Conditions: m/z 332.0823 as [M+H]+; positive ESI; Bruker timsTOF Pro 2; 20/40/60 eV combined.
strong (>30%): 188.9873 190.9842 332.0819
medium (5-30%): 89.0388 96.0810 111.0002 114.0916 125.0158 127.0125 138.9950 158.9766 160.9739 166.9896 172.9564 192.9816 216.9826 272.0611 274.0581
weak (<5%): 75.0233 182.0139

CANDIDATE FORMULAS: C15H19Cl2NO3 (+2.5 ppm), C14H19ClNO4P (+3.0 ppm), C9H11F2N9OS (-7.6 ppm); 76 CHNOPSFCl formulas within 10 ppm
FORMULA: C15H19Cl2NO3
SMILES: COC(=O)C(c1cccc(Cl)c1Cl)N1CCC(CO)CC1
NAME: methyl 2-(2,3-dichlorophenyl)-2-[4-(hydroxymethyl)piperidin-1-yl]acetate
